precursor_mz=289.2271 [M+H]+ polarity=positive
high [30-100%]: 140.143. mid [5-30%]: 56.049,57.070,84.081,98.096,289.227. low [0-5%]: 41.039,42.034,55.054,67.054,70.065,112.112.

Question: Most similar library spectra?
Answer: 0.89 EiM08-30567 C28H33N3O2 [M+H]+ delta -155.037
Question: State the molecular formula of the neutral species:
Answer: C18H28N2O
Question: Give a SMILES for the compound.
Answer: Cc1cccc(C)c1NC(=O)C1CCCCN1CCCC
Question: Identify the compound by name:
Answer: Levobupivacaine
Question: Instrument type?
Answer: Orbitrap ID-X, MSn scans merged into one pseudo-MS2
Question: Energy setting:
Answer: merged NCE 20/30/40/60
